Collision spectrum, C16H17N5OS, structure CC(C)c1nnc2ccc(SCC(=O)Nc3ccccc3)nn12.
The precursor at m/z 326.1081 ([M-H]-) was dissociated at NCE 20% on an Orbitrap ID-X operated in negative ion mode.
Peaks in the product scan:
mass/charge	relative abundance
161.0824	100
207.0700	63
252.1245	58
193.0544	48
326.1060	21
183.0589	5
176.0932	4
177.0771	3
